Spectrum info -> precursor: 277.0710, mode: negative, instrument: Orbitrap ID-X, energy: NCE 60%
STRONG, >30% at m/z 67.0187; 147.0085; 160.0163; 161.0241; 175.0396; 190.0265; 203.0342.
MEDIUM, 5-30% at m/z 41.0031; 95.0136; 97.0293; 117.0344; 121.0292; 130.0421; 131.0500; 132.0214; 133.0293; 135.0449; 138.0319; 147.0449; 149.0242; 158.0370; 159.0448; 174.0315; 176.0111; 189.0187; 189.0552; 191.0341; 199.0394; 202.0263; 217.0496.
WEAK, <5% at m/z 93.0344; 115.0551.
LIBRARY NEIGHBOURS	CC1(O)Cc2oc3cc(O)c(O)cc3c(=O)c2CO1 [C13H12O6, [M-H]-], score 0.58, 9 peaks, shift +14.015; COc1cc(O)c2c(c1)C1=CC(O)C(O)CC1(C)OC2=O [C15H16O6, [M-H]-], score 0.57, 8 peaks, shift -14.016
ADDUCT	[M-H]-
FORMULA	C14H14O6
PRECURSOR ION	C14H13O6-
FRAGMENTS	217.0496 C12H9O4-, 203.0342 C11H7O4-, 190.0265 C10H6O4-, 189.0187 C10H5O4-, 175.0396 C10H7O3-, 161.0241 C9H5O3-, 160.0163 C9H4O3-, 159.0448 C10H7O2-
SMILES	COc1cc(OC)c2c(=O)cc(CCC(=O)O)oc2c1
NAME	3-(5,7-dimethoxy-4-oxochromen-2-yl)propanoic acid
